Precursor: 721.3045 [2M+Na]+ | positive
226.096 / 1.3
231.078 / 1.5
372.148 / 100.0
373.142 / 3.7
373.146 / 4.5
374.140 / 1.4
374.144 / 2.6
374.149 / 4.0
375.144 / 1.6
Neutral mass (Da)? 349.1572. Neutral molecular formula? C16H23N5O2S. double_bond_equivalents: 8. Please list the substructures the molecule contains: methoxy; urea; thiophene. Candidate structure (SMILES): c1csc(C(C)CNC(=O)NC2CCCn3nc(COC)nc32)c1. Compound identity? 3-[2-(methoxymethyl)-5H,6H,7H,8H-[1,2,4]triazolo[1,5-a]pyridin-8-yl]-1-[2-(thiophen-2-yl)propyl]urea. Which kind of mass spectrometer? Bruker timsTOF Pro 2. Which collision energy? 40 eV. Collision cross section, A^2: 250.6.
